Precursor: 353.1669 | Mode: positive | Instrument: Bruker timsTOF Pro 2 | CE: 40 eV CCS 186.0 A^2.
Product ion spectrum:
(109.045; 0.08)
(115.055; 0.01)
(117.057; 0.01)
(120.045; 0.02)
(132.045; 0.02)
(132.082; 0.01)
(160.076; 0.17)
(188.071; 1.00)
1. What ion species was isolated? [M+H]+
2. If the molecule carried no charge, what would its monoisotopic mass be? 352.1587
3. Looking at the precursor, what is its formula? C21H22FN2O2+
4. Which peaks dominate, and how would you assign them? 188.071 C11H10NO2+; 109.045 C7H6F+
5. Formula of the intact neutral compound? C21H21FN2O2
6. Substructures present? amide, lactam, benzene ring, aryl fluoride
7. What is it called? N-cyclopropyl-N-[(2-fluorophenyl)methyl]-4-(2-oxopyrrolidin-1-yl)benzamide
8. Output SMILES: O=C1CCCN1c1ccc(C(=O)N(Cc2ccccc2F)C2CC2)cc1
